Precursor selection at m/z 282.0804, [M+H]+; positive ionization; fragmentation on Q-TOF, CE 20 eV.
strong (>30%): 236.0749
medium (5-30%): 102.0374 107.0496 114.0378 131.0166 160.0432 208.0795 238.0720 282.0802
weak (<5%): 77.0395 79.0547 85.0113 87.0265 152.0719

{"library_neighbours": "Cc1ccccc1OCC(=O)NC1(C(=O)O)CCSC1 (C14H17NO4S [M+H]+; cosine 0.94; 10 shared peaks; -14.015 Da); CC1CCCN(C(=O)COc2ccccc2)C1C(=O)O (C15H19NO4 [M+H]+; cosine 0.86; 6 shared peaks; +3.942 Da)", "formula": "C13H15NO4S", "fragments": "236.0749 C12H14NO2S+, 114.0378 C5H8NS+, 107.0496 C7H7O+", "neutral_losses": "CH2O2 (formic acid (or H2O + CO)) to 236.0749", "groups": "carboxylic acid; amide; thioether; benzene ring", "smiles": "O=C(COc1ccccc1)NC1(C(=O)O)CCSC1", "name": "3-(2-phenoxyacetamido)thiolane-3-carboxylic acid"}
